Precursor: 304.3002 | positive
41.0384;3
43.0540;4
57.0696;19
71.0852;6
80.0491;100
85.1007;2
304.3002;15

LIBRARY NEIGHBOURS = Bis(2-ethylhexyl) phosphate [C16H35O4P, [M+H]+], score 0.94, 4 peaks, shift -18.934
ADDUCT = [M]+
FORMULA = C21H38N+
FRAGMENTS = 80.0491 C5H6N+; 71.0852 C5H11+; 57.0696 C4H9+
CLASS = Organoheterocyclic compounds > Pyridines and derivatives > Pyridinium derivatives
SMILES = CCCCCCCCCCCCCCCC[n+]1ccccc1
NAME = Cetylpyridinium
INSTRUMENT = Orbitrap ID-X
COLLISION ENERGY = NCE 45
